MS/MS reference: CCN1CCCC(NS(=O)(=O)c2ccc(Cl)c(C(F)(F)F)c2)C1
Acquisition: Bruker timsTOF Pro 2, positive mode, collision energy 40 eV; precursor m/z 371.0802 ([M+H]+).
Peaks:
112.112 [100] "C7H14N+"
84.081 [39] "C5H10N+"
371.079 [15] "C14H19ClF3N2O2S+"
98.096 [9] "C6H12N+"
110.096 [5] "C7H12N+"
242.949 [5] "C7H3ClF3O2S+"
82.065 [5] "C5H8N+"
178.987 [5] "C7H3ClF3+"
CCS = 183.9
